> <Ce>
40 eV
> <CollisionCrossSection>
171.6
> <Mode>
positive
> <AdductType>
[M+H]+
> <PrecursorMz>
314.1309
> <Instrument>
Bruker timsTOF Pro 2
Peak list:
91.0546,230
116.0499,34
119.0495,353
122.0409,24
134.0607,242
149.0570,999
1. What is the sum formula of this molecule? C17H16FN3O2
2. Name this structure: N-[(5-fluoro-1H-1,3-benzodiazol-2-yl)methyl]-2-(methoxymethyl)benzamide
3. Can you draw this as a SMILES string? COCc1ccccc1C(=O)NCc1nc2cc(F)ccc2[nH]1
